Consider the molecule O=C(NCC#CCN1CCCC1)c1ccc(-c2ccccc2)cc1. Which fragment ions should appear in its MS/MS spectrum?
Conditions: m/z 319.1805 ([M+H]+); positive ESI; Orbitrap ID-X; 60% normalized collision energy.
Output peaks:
70.0647:36[C4H8N+] 152.0617:66[C12H8+] 153.0695:341[C12H9+] 171.0801:33 181.0645:999[C13H9O+] 248.1069:24[C17H14NO+]
